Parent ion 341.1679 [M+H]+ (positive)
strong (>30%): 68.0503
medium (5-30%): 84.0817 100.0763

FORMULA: C17H22F2N2O3
DIAGNOSTIC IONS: 84.0817 = tetrahydropyridinium (piperidine type)
SMILES: COC1CNC(C(=O)N2CCC(Oc3ccc(F)cc3F)CC2)C1
INSTRUMENT: Bruker timsTOF Pro 2
COLLISION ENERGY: 60 eV
CCS: 178.6
